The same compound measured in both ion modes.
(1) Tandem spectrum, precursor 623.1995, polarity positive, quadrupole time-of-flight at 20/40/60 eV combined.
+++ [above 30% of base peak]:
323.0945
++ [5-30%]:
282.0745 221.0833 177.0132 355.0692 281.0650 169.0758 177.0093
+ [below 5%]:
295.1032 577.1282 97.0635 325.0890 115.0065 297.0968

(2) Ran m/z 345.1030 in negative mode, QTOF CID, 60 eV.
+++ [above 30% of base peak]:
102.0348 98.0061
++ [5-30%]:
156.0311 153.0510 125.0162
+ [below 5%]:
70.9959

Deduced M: 300.1051 from 623.1995 as [2M+Na]+; 300.1048 from 345.1030 as [M+HCOO]-.
- Formula: C15H16N4OS
- Key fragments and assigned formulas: from the [M+HCOO]- precursor, 125.0162 C5H5N2S-; 102.0348 C7H4N-; 98.0061 C4H4NS-
- Proposed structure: Cc1csc(CNC(=O)NC(C)c2ccc(C#N)cc2)n1
